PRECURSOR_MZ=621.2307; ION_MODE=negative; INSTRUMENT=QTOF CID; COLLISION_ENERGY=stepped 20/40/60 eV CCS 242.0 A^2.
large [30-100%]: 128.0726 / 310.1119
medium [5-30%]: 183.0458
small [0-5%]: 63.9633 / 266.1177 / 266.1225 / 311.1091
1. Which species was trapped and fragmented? [2M-H]-
2. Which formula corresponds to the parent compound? C15H21NO4S
3. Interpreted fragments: 310.1119 C15H20NO4S-; 128.0726 C6H10NO2-
4. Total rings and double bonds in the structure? 6
5. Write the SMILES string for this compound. CCc1ccc(CS(=O)(=O)N2CCCCC2C(=O)O)cc1
